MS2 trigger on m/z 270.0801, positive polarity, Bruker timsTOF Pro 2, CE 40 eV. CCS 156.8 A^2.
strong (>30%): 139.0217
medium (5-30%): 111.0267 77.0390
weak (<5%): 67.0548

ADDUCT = [M+H]+
NEUTRAL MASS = 269.0722
PRECURSOR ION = C12H16NO4S+
FRAGMENTS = 139.0217 C7H7OS+; 111.0267 C6H7S+
FORMULA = C12H15NO4S
RDBE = 6
GROUPS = carboxylic acid; amide; morpholine; thiophene
SMILES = Cc1cc(C(=O)N2CCOC(C(=O)O)C2)c(C)s1
